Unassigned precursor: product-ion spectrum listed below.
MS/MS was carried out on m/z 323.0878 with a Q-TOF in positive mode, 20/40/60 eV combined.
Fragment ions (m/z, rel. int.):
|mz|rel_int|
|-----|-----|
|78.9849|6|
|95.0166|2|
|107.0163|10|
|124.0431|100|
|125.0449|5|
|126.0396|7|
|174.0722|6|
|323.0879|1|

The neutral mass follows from [M+H]+ as 323.0878 - 1.0073 = 322.0805 Da.
Mass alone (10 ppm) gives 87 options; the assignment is C12H16F2N2O4S, error +2.0 ppm, RDBE 5.
What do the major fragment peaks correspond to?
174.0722 C8H10F2NO+, loss of C4H7NO3S
124.0431 C3H10NO2S+, loss of C9H7F2NO2
107.0163 C3H7O2S+, loss of C9H10F2N2O2
78.9849 CH3O2S+, loss of C11H14F2N2O2
Matched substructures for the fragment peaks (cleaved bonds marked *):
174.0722 *NCCOc1ccc(F)cc1F
124.0431 *NCCS(C)(=O)=O
107.0163 *CCS(C)(=O)=O
78.9849 *S(C)(=O)=O
Everything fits 1-[2-(2,4-difluorophenoxy)ethyl]-3-(2-methanesulfonylethyl)urea, C12H16F2N2O4S, SMILES CS(=O)(=O)CCNC(=O)NCCOc1ccc(F)cc1F.
